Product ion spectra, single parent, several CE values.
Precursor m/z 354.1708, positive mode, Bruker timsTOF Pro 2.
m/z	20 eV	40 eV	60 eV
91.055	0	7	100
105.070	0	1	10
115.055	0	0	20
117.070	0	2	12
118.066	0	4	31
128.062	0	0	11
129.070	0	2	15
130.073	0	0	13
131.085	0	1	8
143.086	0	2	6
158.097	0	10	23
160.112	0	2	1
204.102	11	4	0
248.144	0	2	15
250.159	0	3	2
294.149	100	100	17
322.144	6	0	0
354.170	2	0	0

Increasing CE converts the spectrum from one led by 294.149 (C19H20NO2+) to one led by 91.055 (C7H7+).
Question: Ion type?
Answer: [M+H]+
Question: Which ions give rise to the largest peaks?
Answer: 294.149 C19H20NO2+; 248.144 C18H18N+; 204.102 C12H14NO2+; 158.097 C11H12N+; 129.070 C10H9+; 128.062 C10H8+; 118.066 C8H8N+; 117.070 C9H9+
Question: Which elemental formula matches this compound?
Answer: C21H23NO4
Question: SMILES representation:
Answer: COC(C(=O)N1CCC(C(=O)O)(c2ccccc2)CC1)c1ccccc1
